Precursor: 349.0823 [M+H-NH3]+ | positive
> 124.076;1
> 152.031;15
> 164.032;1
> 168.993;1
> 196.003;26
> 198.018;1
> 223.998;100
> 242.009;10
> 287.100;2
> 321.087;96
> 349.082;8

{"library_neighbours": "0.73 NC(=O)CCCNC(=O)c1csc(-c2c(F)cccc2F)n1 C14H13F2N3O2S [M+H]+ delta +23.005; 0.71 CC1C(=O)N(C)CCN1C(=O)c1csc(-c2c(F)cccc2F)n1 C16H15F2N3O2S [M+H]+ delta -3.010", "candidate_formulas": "C17H17F2N3O2S (+1.7 ppm), C11H22ClF2N3O4S (+7.7 ppm), C12H15F4N7S (-8.2 ppm), C24H15NO3 (-9.9 ppm); 116 CHNOPSFCl formulas within 10 ppm", "formula": "C17H17F2N3O2S", "groups": "amide, benzene ring, thiazole, aryl fluoride", "name": "N-(1-carbamoylcyclopentyl)-2-(3,4-difluorophenyl)-N-methyl-1,3-thiazole-4-carboxamide", "smiles": "CN(C(=O)c1csc(-c2ccc(F)c(F)c2)n1)C1(C(N)=O)CCCC1", "instrument": "Bruker timsTOF Pro 2", "collision_energy": "20/40/60 eV combined", "ccs": "177.8"}
